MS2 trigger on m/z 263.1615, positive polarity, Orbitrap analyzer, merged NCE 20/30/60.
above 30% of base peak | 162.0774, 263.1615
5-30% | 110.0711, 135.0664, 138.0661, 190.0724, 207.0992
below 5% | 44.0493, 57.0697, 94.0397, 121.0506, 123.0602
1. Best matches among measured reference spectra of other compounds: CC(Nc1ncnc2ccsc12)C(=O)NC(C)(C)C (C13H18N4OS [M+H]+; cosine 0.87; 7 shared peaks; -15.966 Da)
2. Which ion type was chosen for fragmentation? [M+H]+
3. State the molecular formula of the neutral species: C12H18N6O
4. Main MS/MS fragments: 207.0992 C8H11N6O+, 190.0724 C8H8N5O+, 162.0774 C7H8N5+, 121.0506 C5H5N4+, 57.0697 C4H9+, 44.0493 C2H6N+
5. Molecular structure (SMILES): [nH]1cnc2ncnc(NC(C)C(=O)NC(C)(C)C)c12
6. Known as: N-tert-butyl-2-[(7H-purin-6-yl)amino]propanamide
